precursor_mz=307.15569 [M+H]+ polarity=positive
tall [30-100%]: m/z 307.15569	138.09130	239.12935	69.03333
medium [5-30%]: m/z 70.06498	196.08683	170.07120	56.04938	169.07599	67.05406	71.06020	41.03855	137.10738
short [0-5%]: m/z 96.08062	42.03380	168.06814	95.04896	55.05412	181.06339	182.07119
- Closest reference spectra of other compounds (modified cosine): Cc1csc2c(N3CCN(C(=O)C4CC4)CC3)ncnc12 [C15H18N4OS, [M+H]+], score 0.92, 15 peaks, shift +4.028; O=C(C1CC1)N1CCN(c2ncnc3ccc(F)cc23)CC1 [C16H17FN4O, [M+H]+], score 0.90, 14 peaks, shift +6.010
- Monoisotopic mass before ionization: 306.1481
- Anyone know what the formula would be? C18H18N4O
- IHD? 12
- Substructures: amide; nitrile; benzene ring; pyridine; piperazine
- Structural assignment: N#Cc1cnc2ccccc2c1N1CCN(C(=O)C2CC2)CC1
- Instrument: Orbitrap ID-X, MSn scans merged into one pseudo-MS2
- Collision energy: stepped or merged NCE 20/30/40/60
